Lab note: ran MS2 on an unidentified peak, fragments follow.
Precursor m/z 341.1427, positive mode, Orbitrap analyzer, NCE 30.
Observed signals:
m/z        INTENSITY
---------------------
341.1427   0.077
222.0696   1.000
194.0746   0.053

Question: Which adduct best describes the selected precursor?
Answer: [M+H]+
Question: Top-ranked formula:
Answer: C18H20N4OS
Question: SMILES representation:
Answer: O=C(CSc1cc(N2CCCC2)ncn1)N1CCc2ccccc21
